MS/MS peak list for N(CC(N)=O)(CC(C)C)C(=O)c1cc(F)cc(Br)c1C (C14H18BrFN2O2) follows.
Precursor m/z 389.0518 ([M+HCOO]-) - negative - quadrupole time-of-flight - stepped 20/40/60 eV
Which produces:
# s, above 30% of base peak
78.9176 [Br-], 155.0822 [C7H11N2O2-], 300.0402 [C13H16BrFNO-], 343.0458 [C14H17BrFN2O2-]
# m, 5-30%
98.0102 [C3H2N2O2-]
# w, below 5%
220.1149 [C13H15FNO-], 344.0397
